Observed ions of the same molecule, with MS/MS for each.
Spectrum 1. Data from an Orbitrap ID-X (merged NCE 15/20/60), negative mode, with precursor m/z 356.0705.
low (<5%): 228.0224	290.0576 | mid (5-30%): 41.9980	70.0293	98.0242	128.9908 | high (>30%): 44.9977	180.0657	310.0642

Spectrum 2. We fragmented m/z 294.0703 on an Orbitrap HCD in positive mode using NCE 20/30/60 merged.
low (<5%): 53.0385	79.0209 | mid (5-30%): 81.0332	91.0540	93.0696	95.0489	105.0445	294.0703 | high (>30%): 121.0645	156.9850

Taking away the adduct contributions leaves 311.0723 from 356.0705 as [M+HCOO]-; 311.0736 from 294.0703 as [M+H-H2O]+.
Formula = C15H15ClFNO3
Fragments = from the [M+HCOO]- precursor, 310.0642 C15H14ClFNO3-, 128.9908 C6H3ClF-, 98.0242 C4H4NO2-, 70.0293 C3H4NO-, 41.9980 CNO-
Smiles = CC(O)(CNC(=O)c1c(F)cccc1Cl)Cc1ccco1
